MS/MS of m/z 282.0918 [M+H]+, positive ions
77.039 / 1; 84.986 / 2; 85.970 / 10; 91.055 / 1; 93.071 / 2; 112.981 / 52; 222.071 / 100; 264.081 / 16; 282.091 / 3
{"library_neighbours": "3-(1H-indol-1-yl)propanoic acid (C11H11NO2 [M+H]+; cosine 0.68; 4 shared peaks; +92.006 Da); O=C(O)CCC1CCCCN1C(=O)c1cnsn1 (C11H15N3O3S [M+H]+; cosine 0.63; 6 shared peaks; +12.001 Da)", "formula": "C12H15N3O3S", "neutral_losses": "H2O (water) to 264.081, C2H4O2 (acetic acid) to 222.071", "smiles": "C1CC2(C1)CC(CC(=O)O)N(C(=O)c1cnsn1)C2", "instrument": "Bruker timsTOF Pro 2", "collision_energy": "stepped 20/40/60 eV", "ccs": "161.1"}
